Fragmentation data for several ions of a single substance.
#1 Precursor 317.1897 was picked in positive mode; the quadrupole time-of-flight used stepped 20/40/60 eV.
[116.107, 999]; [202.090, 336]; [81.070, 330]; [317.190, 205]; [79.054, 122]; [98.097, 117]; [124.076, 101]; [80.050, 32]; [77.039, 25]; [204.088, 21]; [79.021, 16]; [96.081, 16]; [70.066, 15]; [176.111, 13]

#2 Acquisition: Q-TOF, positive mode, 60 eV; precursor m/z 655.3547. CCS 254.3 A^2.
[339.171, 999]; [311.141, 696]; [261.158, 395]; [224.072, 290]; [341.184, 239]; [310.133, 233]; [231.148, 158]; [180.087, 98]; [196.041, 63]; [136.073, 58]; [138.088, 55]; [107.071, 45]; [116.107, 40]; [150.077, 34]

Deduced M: 316.1824 from 317.1897 as [M+H]+; 316.1827 from 655.3547 as [2M+Na]+.
FORMULA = C15H28N2O3S
FRAGMENTS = from the [2M+Na]+ precursor, 339.171 C15H28N2NaO3S+; 261.158 C13H22N2NaO2+; 231.148 C12H20N2NaO+; 224.072 C9H15NNaO2S+; 196.041 C7H11NNaO2S+
SMILES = CCS(=O)C1CCCCC1NC(=O)N1CCCC(CO)C1
